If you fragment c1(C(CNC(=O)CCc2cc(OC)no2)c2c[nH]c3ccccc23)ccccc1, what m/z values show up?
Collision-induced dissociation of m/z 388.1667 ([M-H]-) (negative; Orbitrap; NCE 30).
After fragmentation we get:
<pre>
41.9979 [316] CNO-
110.0238 [462] C5H4NO2-
137.0346 [296] C6H5N2O2-
169.0605 [999] C7H9N2O3-
205.0881 [764]
206.0958 [230] C15H12N-
220.0752 [759]
388.1643 [480] C23H22N3O3-
</pre>
